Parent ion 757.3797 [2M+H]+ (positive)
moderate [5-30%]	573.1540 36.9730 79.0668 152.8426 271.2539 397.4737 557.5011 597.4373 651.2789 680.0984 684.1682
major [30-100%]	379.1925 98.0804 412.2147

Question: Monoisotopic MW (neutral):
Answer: 378.1867
Question: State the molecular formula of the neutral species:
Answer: C19H24F2N4O2
Question: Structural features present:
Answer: urea; benzene ring; piperidine; pyrazole; aryl fluoride
Question: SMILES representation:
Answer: Cc1c(C(C)NC(=O)N2CCC(Oc3ccc(F)cc3F)CC2)cnn1C
Question: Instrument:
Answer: Bruker timsTOF Pro 2
Question: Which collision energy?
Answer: 20 eV
Question: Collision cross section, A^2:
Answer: 263.1
